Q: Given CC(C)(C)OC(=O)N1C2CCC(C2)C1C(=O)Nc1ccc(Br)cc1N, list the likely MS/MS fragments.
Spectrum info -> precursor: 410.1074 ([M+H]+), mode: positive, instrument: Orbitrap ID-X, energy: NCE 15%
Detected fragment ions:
96.081; 4 | 292.045; 22 | 310.055; 100
354.045; 7
